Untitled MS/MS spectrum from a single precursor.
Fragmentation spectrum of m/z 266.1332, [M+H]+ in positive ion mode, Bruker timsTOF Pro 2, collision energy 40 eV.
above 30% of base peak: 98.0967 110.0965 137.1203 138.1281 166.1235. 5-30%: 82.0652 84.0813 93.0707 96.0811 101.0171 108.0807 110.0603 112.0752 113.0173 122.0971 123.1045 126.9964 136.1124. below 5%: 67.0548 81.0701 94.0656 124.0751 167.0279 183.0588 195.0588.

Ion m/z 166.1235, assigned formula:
C10H16NO+
Top-ranked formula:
C13H19N3OS
Calc. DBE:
6
What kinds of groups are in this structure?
amide, tertiary amine, piperidine, thiazole
Structure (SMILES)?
C=C(C)CN1CCCC(C(=O)Nc2nccs2)C1
Common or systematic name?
1-(2-methylprop-2-en-1-yl)-N-(1,3-thiazol-2-yl)piperidine-3-carboxamide
